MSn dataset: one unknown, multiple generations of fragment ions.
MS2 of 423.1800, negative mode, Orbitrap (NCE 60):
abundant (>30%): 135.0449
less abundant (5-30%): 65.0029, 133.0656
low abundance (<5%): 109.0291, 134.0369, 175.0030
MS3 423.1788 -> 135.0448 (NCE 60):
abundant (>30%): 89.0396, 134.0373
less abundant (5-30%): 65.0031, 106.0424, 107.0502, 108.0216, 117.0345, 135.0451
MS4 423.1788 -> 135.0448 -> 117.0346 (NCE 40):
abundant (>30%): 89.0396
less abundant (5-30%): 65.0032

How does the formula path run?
C25H27O6- -(C17H20O4)-> C8H7O2- -(H2O)-> C8H5O-
In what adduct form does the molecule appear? [M-H]-. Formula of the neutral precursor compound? C25H28O6. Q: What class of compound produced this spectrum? Flavonoids / Flavans. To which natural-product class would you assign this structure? Shikimates and Phenylpropanoids > Flavonoids > Flavanones. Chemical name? Monotesone B. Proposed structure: c12c(O)c(CC=C(C)C)c(O)c(CC=C(C)C)c1OC(c1cc(O)cc(O)c1)CC2=O. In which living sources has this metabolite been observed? Monotes engleri.
